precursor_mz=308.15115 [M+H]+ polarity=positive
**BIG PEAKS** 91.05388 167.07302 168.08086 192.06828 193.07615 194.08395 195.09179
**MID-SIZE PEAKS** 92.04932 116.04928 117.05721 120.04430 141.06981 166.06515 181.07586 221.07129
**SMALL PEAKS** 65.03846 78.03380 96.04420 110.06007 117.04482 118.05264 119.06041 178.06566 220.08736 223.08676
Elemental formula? C17H17N5O
Best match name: 1-PHENYL-N-(PROPAN-2-YL)-5-(PYRIDIN-3-YL)-1H-1,2,3-TRIAZOLE-4-CARBOXAMIDE
Suggested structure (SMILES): c1ccc(-c2c(C(=O)NC(C)C)nnn2-c2ccccc2)cn1
Instrument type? Orbitrap ID-X
CE: 60% (normalized)
